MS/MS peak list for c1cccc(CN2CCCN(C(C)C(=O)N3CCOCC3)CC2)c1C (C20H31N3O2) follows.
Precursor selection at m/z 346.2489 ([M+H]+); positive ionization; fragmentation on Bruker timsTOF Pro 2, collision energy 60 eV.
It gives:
	77.0387 88 = C6H5+
	79.0542 91 = C6H7+
	84.0811 23 = C5H10N+
	86.0966 23 = C5H12N+
	98.0967 33 = C6H12N+
	100.0755 28 = C5H10NO+
	103.0546 81 = C8H7+
	105.0702 999 = C8H9+
CCS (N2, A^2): 181.1
